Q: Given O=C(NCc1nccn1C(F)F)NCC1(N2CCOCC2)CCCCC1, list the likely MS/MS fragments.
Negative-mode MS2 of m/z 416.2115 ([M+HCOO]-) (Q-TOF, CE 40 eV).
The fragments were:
370.2061 3 C17H26F2N5O2-
320.2097 55 C16H26N5O2-
96.0567 100 C4H6N3-
80.0381 2 C4H4N2-
Collision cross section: 197.3
